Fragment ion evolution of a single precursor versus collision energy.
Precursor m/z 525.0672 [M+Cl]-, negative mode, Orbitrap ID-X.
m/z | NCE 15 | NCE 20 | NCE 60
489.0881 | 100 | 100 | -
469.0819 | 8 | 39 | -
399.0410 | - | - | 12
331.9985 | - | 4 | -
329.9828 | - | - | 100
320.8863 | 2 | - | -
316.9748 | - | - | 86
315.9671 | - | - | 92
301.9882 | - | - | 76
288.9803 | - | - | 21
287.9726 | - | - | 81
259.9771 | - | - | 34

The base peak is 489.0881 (C23H20Cl2FN4O3-) when the collision energy is low and 329.9828 (C15H6Cl2N3O2-) when it is high.
{"fragments": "489.0881 C23H20Cl2FN4O3-; 469.0819 C23H19Cl2N4O3-; 399.0410 C19H13Cl2N4O2-; 329.9828 C15H6Cl2N3O2-; 315.9671 C14H4Cl2N3O2-", "formula": "C23H21Cl2FN4O3", "smiles": "C=CC(=O)N1CCC(Oc2cc3c(Nc4ccc(Cl)c(Cl)c4F)ncnc3cc2OC)CC1", "name": "Poziotinib"}
